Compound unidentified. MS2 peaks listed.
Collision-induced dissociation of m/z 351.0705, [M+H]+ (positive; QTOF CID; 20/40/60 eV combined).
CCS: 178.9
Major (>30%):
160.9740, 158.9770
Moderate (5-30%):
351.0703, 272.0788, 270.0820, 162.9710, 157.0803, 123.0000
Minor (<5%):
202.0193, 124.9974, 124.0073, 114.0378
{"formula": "C14H20Cl2N2O2S", "smiles": "CC(N)C1CCCN(S(=O)(=O)Cc2ccc(Cl)c(Cl)c2)C1"}
